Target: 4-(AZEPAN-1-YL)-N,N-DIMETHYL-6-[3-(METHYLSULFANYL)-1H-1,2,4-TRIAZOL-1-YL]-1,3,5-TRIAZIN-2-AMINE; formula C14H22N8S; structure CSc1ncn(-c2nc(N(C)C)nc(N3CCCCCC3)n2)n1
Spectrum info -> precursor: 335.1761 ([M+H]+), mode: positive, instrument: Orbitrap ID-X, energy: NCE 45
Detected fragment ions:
strong (>30%): 150.103
medium (5-30%): 238.166 247.166 262.177 335.176
weak (<5%): 55.054 68.024 83.086 108.081 211.076 220.156
